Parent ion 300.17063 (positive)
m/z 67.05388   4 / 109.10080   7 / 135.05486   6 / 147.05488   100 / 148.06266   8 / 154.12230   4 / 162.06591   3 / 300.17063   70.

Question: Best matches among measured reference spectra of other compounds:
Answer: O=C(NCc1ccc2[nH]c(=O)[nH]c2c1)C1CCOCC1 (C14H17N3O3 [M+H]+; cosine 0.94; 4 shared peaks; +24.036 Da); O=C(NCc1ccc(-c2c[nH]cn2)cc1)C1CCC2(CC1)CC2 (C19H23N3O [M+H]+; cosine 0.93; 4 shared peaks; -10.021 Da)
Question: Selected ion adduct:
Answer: [M+H]+
Question: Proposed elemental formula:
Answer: C17H21N3O2
Question: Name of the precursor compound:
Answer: N-[(2-amino-1,3-benzoxazol-5-yl)methyl]-2-methylbicyclo[2.2.1]heptane-2-carboxamide
Question: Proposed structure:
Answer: CC1(C(=O)NCc2ccc3oc(N)nc3c2)CC2CCC1C2
Question: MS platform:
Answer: Orbitrap ID-X
Question: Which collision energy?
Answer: stepped or merged NCE 20/45/60
